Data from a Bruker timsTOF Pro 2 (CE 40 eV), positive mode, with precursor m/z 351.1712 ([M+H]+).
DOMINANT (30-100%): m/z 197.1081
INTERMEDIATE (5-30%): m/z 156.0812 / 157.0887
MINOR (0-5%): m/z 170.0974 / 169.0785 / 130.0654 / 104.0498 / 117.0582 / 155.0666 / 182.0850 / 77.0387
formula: C21H22N2O3
rdbe: 12
smiles: OCCOc1ccccc1OCc1nn(-c2ccccc2)c2c1CCC2
